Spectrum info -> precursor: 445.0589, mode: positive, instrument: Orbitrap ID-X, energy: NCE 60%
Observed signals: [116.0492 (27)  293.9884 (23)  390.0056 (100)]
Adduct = [M+NH4]+
Formula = C16H13BrF3N5O
Groups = amide; nitrile; benzene ring; pyrazole; trifluoromethyl; aryl bromide
Smiles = N#CCNC(=O)c1nn2c(c1Br)NC(c1ccccc1)CC2C(F)(F)F
